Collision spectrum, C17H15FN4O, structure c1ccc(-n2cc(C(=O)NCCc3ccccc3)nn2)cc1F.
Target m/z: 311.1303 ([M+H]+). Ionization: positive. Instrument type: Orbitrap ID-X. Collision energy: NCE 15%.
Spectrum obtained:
strong (>30%): 162.0349 136.0555 105.0696
medium (5-30%): 311.1306 265.1140 255.1299 148.0755 122.0962
weak (<5%): 283.1251 238.1034 144.0804
